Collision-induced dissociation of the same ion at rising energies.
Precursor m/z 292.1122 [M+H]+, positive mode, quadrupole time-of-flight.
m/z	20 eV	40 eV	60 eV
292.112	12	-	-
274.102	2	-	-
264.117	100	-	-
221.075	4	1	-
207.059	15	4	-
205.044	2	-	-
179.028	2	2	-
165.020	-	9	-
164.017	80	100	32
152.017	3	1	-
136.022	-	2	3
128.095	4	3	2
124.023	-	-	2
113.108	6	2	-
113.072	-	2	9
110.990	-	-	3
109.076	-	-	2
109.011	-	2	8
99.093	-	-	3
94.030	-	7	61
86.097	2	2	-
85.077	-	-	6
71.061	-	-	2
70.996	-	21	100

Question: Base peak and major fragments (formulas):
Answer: 264.117 C13H18N3OS+, 207.059 C10H11N2OS+, 164.017 C8H6NOS+, 94.030 C5H4NO+
Question: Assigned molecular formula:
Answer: C14H17N3O2S
Question: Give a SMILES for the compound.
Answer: CCC1C(=O)NCCN1Cc1csc(-c2ccoc2)n1
Question: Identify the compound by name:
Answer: 3-ethyl-4-{[2-(furan-3-yl)-1,3-thiazol-4-yl]methyl}piperazin-2-one
